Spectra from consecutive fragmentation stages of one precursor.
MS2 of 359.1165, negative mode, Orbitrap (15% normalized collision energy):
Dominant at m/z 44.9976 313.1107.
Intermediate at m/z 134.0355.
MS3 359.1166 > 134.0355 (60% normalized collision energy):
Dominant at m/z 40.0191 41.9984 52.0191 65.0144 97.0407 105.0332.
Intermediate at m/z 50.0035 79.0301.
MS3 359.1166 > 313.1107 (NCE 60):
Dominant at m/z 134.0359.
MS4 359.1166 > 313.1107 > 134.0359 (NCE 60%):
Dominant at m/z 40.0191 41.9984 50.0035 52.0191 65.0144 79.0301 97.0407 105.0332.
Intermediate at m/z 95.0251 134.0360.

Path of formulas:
C17H16FN4O4- -(C11H12FNO3)-> C6H4N3O-
C17H16FN4O4- -(CH2O2)-> C16H14FN4O2- -(C10H10FNO)-> C6H4N3O-
Adduct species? [M+HCOO]-
Empirical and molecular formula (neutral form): C16H15FN4O2
Molecular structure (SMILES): O=C(CCn1ccn2nccc2c1=O)NCc1ccc(F)cc1
Can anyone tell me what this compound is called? N-[(4-fluorophenyl)methyl]-3-{4-oxo-4H,5H-pyrazolo[1,5-a]pyrazin-5-yl}propanamide
